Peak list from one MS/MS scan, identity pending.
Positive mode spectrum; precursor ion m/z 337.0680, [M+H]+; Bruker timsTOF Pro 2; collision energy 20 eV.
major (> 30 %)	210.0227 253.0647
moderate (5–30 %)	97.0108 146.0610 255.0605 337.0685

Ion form [M+H]+; neutral M computed as 337.0680 - 1.0073 = 336.0607.
Mass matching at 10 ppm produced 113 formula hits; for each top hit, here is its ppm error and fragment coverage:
C13H10F2N6OS +0.7 ppm, 100%
C15H16N2O3S2 +1.5 ppm, 100%
C17H15Cl2FN2 +3.2 ppm, 100%
Equal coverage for C15H16N2O3S2 and C17H15Cl2FN2 in the MS/MS; the formula we report is C15H16N2O3S2 (+1.5 ppm, RDBE 9).
The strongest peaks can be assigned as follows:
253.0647 C11H13N2O3S+, loss of C4H4S
210.0227 C9H8NO3S+, loss of C6H9NS
146.0610 C9H8NO+, loss of C6H9NO2S2
97.0108 C5H5S+, loss of C10H12N2O3S
Substructures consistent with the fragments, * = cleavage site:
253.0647 *CN(C)S(=O)(=O)c1ccc2c(c1)C(=O)NCC2
210.0227 *S(=O)(=O)c1ccc2c(c1)C(=O)NCC2
146.0610 *c1ccc2c(c1)C(=O)NCC2
97.0108 *Cc1ccsc1
Answer: N-methyl-1-oxo-N-[(thiophen-3-yl)methyl]-1,2,3,4-tetrahydroisoquinoline-7-sulfonamide; C15H16N2O3S2; CN(Cc1ccsc1)S(=O)(=O)c1ccc2c(c1)C(=O)NCC2
